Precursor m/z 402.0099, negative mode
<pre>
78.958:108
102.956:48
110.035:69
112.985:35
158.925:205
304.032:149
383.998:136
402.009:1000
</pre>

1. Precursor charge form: [M-H]-
2. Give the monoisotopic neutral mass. 403.0182
3. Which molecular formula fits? C9H15N3O11P2
4. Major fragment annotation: 383.998 C9H12N3O10P2-; 304.032 C9H11N3O7P-; 158.925 HO6P2-; 110.035 C4H4N3O-; 78.958 O3P-
5. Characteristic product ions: 78.958 = metaphosphate
6. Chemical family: Pyrimidine ribonucleotides
7. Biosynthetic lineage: Carbohydrates / Nucleosides / Pyrimidine nucleos(t)ides
8. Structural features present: alcohol; phosphate; pyrimidine
9. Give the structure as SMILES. Nc1ccn(C2OC(COP(=O)(O)OP(=O)(O)O)C(O)C2O)c(=O)n1
10. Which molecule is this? Cytidine 5'-diphosphate
11. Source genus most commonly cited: Homo
12. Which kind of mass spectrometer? Orbitrap ID-X
13. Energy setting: NCE 20
